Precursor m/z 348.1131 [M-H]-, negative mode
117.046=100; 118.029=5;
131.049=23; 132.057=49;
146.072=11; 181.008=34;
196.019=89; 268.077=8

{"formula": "C15H19N5O3S", "precursor_ion": "C15H18N5O3S-", "smiles": "N#Cc1ccc(S(=O)(=O)NCC(C)(C)O)c(NCc2ccn[nH]2)c1", "instrument": "Orbitrap ID-X", "collision_energy": "60% (normalized)"}
